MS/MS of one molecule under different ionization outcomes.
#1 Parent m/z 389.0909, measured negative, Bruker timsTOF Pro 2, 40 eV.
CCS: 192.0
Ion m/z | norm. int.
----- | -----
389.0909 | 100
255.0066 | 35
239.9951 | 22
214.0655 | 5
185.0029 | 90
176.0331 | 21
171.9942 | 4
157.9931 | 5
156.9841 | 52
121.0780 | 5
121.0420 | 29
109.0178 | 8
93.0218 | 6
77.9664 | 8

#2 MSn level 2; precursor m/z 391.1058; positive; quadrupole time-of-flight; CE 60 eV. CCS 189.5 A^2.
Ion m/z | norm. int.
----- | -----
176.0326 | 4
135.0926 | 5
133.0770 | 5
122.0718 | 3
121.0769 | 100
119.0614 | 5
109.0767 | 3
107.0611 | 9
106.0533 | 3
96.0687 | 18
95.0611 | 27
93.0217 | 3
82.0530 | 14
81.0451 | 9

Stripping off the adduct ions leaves 390.0982 from 389.0909 as [M-H]-, 390.0985 from 391.1058 as [M+H]+.
1. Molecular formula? C15H17F3N4O3S
2. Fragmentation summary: from the [M-H]- precursor, 239.9951 C7H5F3NO3S-, 214.0655 C8H12N3O2S-, 185.0029 C6H5N2O3S-, 176.0331 C7H5F3NO-, 77.9664 NO2S-
3. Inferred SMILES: C1CC(CNS(=O)(=O)c2ccc(OCC(F)(F)F)nc2)Cn2ccnc21
